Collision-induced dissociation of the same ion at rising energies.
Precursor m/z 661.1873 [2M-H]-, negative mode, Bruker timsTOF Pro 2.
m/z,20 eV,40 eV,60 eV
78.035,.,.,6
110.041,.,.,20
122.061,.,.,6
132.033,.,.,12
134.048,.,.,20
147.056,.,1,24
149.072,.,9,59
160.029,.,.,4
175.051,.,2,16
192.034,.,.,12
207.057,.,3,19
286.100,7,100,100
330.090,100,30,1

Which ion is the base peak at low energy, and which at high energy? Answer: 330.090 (C16H13FN3O4-) and 286.100 (C15H13FN3O2-), respectively.
{"formula": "C16H14FN3O4", "smiles": "CN(CC(=O)Nc1cccc(F)c1)C(=O)c1ccc(C(=O)O)nc1"}
